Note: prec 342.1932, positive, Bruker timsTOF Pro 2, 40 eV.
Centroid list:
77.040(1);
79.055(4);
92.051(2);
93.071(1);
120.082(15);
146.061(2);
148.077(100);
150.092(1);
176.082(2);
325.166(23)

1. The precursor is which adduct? [M+H]+
2. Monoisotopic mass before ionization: 341.1852
3. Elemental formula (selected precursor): C18H24N5O2+
4. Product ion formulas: 325.166 C18H21N4O2+, 148.077 C9H10NO+, 120.082 C8H10N+
5. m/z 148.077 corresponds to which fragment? C9H10NO+
6. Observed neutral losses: H3N (ammonia) to 325.166
7. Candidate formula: C18H23N5O2
8. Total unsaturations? 10
9. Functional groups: amide; pyridine; piperidine; pyrazole
10. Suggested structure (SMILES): CC(C)c1ccc(C(=O)N2CCCC(c3cc(C(N)=O)[nH]n3)C2)cn1
